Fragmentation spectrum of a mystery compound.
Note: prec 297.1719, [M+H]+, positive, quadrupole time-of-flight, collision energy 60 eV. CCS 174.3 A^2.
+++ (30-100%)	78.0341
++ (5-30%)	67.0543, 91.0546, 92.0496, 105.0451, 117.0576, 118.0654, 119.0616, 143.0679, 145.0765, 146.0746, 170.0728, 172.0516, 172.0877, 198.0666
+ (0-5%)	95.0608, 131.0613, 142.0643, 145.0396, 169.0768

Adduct [M+H]+ -> M = 297.1719 - 1.0073 = 296.1646 Da
The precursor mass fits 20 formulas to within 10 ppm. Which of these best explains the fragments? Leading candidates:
C14H21FN4O2 -0.8 ppm, 83%
C15H25N2O2P -2.5 ppm, 83%
C17H20N4O +3.1 ppm, 90%
C10H17FN10 +8.3 ppm, 84%
Flag: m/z 172.0516 has no C10H17FN10-derived formula; C17H20N4O gives C9H6N3O+.
C17H20N4O explains the most fragment signal, so it is taken as the formula (+3.1 ppm, 10 rings plus double bonds).
Main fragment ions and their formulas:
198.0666 C11H8N3O+, loss of C6H13N
172.0877 C10H10N3+, loss of C7H11NO
172.0516 C9H6N3O+, loss of C8H15N
170.0728 C10H8N3+, loss of C7H13NO
119.0616 C7H7N2+, loss of C10H14N2O
105.0451 C6H5N2+, loss of C11H16N2O
92.0496 C6H6N+, loss of C11H15N3O
78.0341 C5H4N+, loss of C12H17N3O
67.0543 C5H7+, loss of C12H14N4O
Substructures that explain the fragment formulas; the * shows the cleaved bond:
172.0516 *C(=O)c1cnn(-c2ccccn2)c1*
105.0451 *c1cnn(*)c1C(C)C
78.0341 *c1ccccn1
67.0543 *C1CC=CC1
Answer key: N-(cyclopent-3-en-1-yl)-5-(propan-2-yl)-1-(pyridin-2-yl)-1H-pyrazole-4-carboxamide (C17H20N4O); SMILES CC(C)c1c(C(=O)NC2CC=CC2)cnn1-c1ccccn1
